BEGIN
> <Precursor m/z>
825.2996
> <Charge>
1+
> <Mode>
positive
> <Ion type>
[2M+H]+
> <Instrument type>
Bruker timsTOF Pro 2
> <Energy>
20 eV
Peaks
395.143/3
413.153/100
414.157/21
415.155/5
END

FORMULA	C22H24N2O4S
